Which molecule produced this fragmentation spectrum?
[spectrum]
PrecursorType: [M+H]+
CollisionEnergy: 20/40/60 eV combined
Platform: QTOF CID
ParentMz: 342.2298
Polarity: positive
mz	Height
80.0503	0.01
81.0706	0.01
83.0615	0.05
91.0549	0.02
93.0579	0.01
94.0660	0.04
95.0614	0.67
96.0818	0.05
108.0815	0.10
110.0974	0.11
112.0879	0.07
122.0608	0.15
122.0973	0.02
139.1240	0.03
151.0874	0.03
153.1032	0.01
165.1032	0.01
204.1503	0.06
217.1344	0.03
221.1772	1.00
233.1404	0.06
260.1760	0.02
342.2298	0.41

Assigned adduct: [M+H]+. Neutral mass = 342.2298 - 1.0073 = 341.2225 Da.
The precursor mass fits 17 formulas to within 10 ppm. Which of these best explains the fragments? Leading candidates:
C16H28FN5O2 -0.5 ppm, 96%
C17H32N3O2P -2.0 ppm, 98%
C18H32ClN3O -2.5 ppm, 93%
C19H27N5O +2.8 ppm, 100%
C16H31N5OS -7.1 ppm, 96%
The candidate C19H27N5O wins on explained fragment intensity; error +2.8 ppm, RDBE 9.
Main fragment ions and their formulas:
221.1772 C12H21N4+, loss of C7H7NO
122.0608 C7H8NO+, loss of C12H20N4
110.0974 C7H12N+, loss of C12H16N4O
108.0815 C7H10N+, loss of C12H18N4O
95.0614 C5H7N2+, loss of C14H21N3O
Bond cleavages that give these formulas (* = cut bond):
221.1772 *N(Cc1nccn1C)C1CC12CCNCC2
122.0608 *Cc1nc(C)ccc1O
110.0974 *C1CC12CCNCC2
108.0815 *C1CC12CCNCC2
Assigned: 2-[({6-azaspiro[2.5]octan-1-yl}[(1-methyl-1H-imidazol-2-yl)methyl]amino)methyl]-6-methylpyridin-3-ol / C19H27N5O / Cc1ccc(O)c(CN(Cc2nccn2C)C2CC23CCNCC3)n1
